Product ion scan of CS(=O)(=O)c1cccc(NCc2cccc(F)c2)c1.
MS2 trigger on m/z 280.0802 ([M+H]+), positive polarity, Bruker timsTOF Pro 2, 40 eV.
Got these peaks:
- 200.087 = 3 <C13H11FN+>
- 109.045 = 100 <C7H6F+>
- 83.029 = 7
CCS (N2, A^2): 166.9
